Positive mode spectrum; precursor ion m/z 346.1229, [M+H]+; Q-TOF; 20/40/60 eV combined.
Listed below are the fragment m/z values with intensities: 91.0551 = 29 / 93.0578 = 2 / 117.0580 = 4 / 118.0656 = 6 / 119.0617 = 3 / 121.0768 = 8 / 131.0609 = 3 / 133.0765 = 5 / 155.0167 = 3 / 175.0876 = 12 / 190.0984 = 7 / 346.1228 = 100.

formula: C17H19N3O3S
smiles: Cc1ccccc1S(=O)(=O)NC1CC(=O)N(C)C1c1cccnc1
